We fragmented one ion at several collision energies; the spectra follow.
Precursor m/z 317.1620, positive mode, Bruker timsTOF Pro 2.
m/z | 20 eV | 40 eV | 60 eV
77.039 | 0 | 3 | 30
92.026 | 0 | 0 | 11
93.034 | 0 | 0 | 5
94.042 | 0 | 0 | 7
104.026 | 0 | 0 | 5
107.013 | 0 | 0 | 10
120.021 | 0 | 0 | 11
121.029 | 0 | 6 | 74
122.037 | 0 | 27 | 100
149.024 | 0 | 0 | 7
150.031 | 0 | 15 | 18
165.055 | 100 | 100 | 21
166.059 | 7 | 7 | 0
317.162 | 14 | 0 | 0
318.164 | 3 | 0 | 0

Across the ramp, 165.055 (C9H9O3+) is the base peak at the low end and 122.037 (C5H4N3O+) at the high end.
Adduct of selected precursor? [M+H]+
Note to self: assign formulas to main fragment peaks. 165.055 C9H9O3+; 122.037 C5H4N3O+; 121.029 C7H5O2+; 120.021 C5H2N3O+; 92.026 C4H2N3+; 77.039 C6H5+
Which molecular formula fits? C16H20N4O3
Identify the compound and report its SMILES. COc1cccc(C(=O)N2CCCCC2c2nc[nH]n2)c1OC
